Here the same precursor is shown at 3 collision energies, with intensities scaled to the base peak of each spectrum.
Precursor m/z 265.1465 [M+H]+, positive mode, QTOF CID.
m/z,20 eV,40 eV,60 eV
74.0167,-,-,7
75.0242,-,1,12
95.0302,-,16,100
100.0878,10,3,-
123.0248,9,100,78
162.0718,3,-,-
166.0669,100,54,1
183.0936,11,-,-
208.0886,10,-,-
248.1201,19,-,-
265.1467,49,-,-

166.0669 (C9H9FNO+) dominates at low energy and 95.0302 (C6H4F+) at high energy.
Major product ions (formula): 248.1201 C13H15FN3O+; 208.0886 C10H11FN3O+; 166.0669 C9H9FNO+; 123.0248 C7H4FO+; 95.0302 C6H4F+
Assigned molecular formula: C13H17FN4O
Proposed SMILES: C=CCNC(N)=NCCNC(=O)c1ccc(F)cc1
